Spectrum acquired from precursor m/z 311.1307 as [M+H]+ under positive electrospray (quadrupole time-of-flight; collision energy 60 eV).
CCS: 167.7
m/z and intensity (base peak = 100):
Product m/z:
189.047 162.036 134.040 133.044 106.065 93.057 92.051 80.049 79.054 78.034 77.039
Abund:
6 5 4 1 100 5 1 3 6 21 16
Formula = C17H15FN4O
Fragments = 106.065 C7H8N+, 78.034 C5H4N+, 77.039 C6H5+
Diagnostic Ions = 77.039 = phenyl
Rdbe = 12
Smiles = O=C(NCCc1cccnc1)c1c[nH]nc1-c1ccccc1F
Name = 3-(2-fluorophenyl)-N-[2-(pyridin-3-yl)ethyl]-1H-pyrazole-4-carboxamide
